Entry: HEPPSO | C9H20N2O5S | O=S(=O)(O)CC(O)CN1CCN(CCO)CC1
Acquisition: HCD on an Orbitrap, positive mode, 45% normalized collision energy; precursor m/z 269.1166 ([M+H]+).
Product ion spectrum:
Mass	relative abundance %
44.050	15
56.050	13
70.065	35
82.065	10
84.081	22
88.076	90
97.076	29
99.092	31
100.076	24
112.100	25
128.095	34
129.102	12
171.150	100
182.049	58
222.067	12
269.117	62
